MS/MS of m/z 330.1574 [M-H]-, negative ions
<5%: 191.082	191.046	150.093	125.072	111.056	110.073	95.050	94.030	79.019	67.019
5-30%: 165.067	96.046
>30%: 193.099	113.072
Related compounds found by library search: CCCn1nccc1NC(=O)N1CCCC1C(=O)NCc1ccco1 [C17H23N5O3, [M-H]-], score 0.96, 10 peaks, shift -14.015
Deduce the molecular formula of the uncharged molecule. C16H21N5O3
Putative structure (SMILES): Cc1cc(NC(=O)N2CCCC2C(=O)NCc2ccco2)n(C)n1
Which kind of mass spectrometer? Bruker timsTOF Pro 2
Collision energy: 40 eV
Collision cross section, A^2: 180.8
